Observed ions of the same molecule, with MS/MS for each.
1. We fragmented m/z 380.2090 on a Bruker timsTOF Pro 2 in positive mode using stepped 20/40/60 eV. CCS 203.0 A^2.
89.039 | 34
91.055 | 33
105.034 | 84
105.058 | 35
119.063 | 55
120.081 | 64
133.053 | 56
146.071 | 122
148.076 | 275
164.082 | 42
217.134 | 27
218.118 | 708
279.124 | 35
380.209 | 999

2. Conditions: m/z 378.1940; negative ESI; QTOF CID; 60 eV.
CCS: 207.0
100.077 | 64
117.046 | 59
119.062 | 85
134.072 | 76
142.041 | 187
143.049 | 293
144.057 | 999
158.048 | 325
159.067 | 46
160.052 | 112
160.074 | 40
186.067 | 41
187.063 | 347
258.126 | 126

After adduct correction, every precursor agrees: 379.2017 from 380.2090 as [M+H]+, 379.2013 from 378.1940 as [M-H]-.
1. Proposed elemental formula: C21H25N5O2
2. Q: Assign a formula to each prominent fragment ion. from the [M+H]+ precursor, 218.118 C13H16NO2+, 148.076 C9H10NO+, 146.071 C8H8N3+, 120.081 C8H10N+, 105.034 C7H5O+
3. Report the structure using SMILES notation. Cc1[nH]c2ncnc(NC(=O)c3ccc(CN(C)C(=O)C(C)C)cc3)c2c1C
